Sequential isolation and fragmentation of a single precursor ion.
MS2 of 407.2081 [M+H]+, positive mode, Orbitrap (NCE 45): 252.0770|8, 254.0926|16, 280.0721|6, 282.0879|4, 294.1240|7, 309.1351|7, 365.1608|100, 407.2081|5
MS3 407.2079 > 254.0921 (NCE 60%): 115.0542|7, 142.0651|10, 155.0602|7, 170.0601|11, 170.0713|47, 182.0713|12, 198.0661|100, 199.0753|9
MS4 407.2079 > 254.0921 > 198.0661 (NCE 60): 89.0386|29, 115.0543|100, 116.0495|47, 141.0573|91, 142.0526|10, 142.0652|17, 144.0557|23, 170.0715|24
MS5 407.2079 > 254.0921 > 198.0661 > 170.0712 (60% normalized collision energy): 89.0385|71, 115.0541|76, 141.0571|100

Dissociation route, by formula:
C23H27N4O3+ -(C9H15NO)-> C14H12N3O2+ -(C3H4O)-> C11H8N3O+ -(CO)-> C10H8N3+
Q: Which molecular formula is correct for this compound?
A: C23H26N4O3
Q: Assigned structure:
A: CC1CCN(C(=O)c2cc(-c3ccc4c(c3)OCCO4)nc3c2cnn3C(C)C)C1
